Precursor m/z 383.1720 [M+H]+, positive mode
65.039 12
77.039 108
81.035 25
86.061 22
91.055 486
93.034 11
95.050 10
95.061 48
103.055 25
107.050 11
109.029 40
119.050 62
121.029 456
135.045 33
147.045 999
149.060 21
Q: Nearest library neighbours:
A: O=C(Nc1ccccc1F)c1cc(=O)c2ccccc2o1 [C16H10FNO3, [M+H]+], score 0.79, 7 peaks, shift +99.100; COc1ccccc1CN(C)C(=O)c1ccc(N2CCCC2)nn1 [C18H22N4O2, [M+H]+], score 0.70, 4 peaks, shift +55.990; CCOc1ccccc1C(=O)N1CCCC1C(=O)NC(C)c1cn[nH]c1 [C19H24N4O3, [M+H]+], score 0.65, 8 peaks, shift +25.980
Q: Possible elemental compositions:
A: C20H22N4O4 (+1.6 ppm), C18H27FN4S2 (-3.6 ppm), C13H27FN6O2S2 (+6.9 ppm), C11H25F3N4O7 (-7.4 ppm), C17H32ClFN2S2 (-8.4 ppm); 92 CHNOPSFCl formulas within 10 ppm
Q: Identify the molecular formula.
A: C20H22N4O4
Q: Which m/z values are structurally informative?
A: 77.039 = phenyl
Q: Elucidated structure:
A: CCN(CC1COc2ccccc2O1)C(=O)c1cc(Cn2cc(C)cn2)on1
Q: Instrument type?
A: Bruker timsTOF Pro 2
Q: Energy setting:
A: 60 eV
Q: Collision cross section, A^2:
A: 185.3
